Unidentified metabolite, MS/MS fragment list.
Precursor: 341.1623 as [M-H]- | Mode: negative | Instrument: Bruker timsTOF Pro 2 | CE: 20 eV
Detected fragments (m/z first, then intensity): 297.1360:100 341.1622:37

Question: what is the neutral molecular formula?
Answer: C18H22N4O3
Question: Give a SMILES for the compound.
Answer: CN1C(=O)CC(CNc2cncc(OCCO)n2)C1c1ccccc1
